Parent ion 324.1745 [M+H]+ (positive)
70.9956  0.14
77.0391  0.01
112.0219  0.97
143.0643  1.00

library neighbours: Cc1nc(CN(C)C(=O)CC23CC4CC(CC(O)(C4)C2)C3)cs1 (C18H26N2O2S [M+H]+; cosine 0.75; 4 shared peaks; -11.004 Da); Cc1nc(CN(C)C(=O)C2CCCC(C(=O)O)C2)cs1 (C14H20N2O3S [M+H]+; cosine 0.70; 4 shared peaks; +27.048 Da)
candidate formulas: C16H25N3O2S (+1.5 ppm), C13H23F6NO (-3.6 ppm), C8H21F4N7O2 (-6.4 ppm), C11H23F2N7S (-9.7 ppm); 28 CHNOPSFCl formulas within 10 ppm
formula: C16H25N3O2S
fragments: 143.0643 C6H11N2S+, 112.0219 C5H6NS+
smiles: CCOC1CC(NC(=O)N(C)Cc2csc(C)n2)C12CCC2
name: 3-{3-ethoxyspiro[3.3]heptan-1-yl}-1-methyl-1-[(2-methyl-1,3-thiazol-4-yl)methyl]urea
instrument: Bruker timsTOF Pro 2
collision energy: stepped 20/40/60 eV
ccs: 182.3
